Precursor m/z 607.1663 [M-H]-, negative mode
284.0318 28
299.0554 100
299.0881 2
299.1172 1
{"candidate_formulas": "C28H32O15 (-0.9 ppm), C23H35F3O13S (-2.4 ppm), C17H35Cl2N10O8P (-3.0 ppm), C16H32ClF6N10O2PS (-4.1 ppm), C39H21FN6O (-4.1 ppm); 478 CHNOPSFCl formulas within 5 ppm", "formula": "C28H32O15", "precursor_ion": "C28H31O15-", "class": "Phenylpropanoids and polyketides / Flavonoids", "smiles": "COc1ccc(-c2cc(=O)c3c(O)cc(OC4OC(CO)C(O)C(O)C4OC4OC(C)C(O)C(O)C4O)cc3o2)cc1O", "name": "Neodiosmin", "instrument": "Orbitrap ID-X", "collision_energy": "45% (normalized)"}
